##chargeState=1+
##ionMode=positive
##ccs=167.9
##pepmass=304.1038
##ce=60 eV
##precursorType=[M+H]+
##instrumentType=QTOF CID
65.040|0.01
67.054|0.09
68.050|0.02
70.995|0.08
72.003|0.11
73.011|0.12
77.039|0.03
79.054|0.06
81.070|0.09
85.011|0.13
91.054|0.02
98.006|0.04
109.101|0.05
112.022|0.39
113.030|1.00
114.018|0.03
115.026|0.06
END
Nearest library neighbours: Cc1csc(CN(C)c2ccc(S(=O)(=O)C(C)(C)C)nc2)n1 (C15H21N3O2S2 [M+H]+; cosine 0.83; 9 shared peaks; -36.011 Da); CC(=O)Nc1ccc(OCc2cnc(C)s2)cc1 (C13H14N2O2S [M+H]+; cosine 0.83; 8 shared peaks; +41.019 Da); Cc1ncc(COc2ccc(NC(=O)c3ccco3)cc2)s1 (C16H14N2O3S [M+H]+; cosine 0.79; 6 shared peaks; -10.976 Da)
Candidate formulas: C11H15F2N5OS (0.0 ppm), C13H21NO3S2 (+0.8 ppm), C13H19ClFN3S (-2.3 ppm), C16H12F3N3 (-6.0 ppm), C11H18FN5S2 (-7.4 ppm); 42 CHNOPSFCl formulas within 10 ppm
Give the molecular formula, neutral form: C13H21NO3S2
Connectivity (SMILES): Cc1cnc(CS(=O)(=O)CC2(O)CCC(C)CC2)s1
